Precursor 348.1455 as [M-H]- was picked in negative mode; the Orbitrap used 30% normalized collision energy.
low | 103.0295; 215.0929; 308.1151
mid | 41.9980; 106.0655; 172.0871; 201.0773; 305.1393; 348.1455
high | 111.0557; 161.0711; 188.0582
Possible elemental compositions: C14H20ClN9 (-0.7 ppm), C19H19N5O2 (-3.1 ppm), C12H24N5O5P (+3.6 ppm); 27 CHNOPSFCl formulas within 5 ppm. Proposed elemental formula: C19H19N5O2. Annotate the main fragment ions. 201.0773 C10H9N4O-, 106.0655 C7H8N-, 41.9980 CNO-. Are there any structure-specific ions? 41.9980 = cyanate. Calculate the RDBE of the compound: 13. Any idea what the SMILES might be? Cc1ccccc1NC(=O)Cn1nc(-c2cccnc2)n(C2CC2)c1=O.
